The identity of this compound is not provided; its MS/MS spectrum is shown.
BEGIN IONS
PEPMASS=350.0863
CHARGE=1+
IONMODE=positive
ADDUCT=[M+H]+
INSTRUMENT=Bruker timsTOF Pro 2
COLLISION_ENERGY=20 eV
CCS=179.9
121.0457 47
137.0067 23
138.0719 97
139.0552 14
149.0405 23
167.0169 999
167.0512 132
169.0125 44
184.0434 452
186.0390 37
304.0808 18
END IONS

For [M+H]+ the neutral molecule weighs 350.0863 - 1.0073 = 349.0790.
With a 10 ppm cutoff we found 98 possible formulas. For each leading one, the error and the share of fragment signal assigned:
C10H16FN7O2S2 -0.2 ppm, 100%
C15H10F3N5O2 +1.0 ppm, 100%
C17H16FNO4S +1.8 ppm, 100%
C12H11F4N5O3 -2.2 ppm, 100%
NOTE: C17H16FNO4S and C15H10F3N5O2 tie on coverage -> reporting C17H16FNO4S (+1.8 ppm, RDBE 10)
Annotated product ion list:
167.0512 C9H8FO2+, loss of C8H9NO2S
138.0719 C8H9FN+, loss of C9H8O4S
121.0457 C8H6F+, loss of C9H11NO4S
Bond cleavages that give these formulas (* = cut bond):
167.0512 *C(C)(C(=O)O)c1ccc(F)cc1
138.0719 *NC(*)(C)c1ccc(F)cc1
121.0457 *C(*)(C)c1ccc(F)cc1
Correct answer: CC(NC(=O)c1cc2c(s1)CCOC2)(C(=O)O)c1ccc(F)cc1 with formula C17H16FNO4S
